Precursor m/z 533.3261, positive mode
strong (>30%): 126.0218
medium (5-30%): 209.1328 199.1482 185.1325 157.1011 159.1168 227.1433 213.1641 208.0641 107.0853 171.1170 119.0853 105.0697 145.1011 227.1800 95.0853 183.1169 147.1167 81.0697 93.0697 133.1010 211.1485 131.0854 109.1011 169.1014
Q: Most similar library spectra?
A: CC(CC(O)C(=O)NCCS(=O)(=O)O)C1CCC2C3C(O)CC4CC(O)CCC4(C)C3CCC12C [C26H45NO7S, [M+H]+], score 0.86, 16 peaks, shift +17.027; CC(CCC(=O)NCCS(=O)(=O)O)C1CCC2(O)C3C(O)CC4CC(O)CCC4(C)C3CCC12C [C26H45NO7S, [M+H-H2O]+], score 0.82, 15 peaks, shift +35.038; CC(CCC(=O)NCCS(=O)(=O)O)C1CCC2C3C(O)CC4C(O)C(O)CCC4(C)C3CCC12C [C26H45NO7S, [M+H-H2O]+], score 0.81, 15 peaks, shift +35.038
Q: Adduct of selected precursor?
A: [M+NH4]+
Q: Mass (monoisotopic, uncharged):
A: 515.2917
Q: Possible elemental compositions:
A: C23H45F3N3O2PS (+0.1 ppm), C26H45NO7S (+1.2 ppm), C18H41N7O10 (+1.5 ppm), C28H42N3O4P (+1.9 ppm), C24H48ClFNO5P (-3.9 ppm); 73 CHNOPSFCl formulas within 5 ppm
Q: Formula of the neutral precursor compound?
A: C26H45NO7S
Q: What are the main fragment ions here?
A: 227.1433 C16H19O+, 213.1641 C16H21+, 208.0641 C7H14NO4S+, 199.1482 C15H19+, 185.1325 C14H17+, 159.1168 C12H15+, 157.1011 C12H13+, 126.0218 C2H8NO3S+
Q: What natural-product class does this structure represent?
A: Terpenoids > Steroids > Cholane steroids
Q: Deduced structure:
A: CC(CCC(=O)NCCS(=O)(=O)O)C1CCC2C3C(O)CC4CC(O)CCC4(C)C3CC(O)C12C
Q: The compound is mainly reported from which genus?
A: Homo
Q: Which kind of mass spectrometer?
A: Orbitrap ID-X
Q: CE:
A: NCE 60%
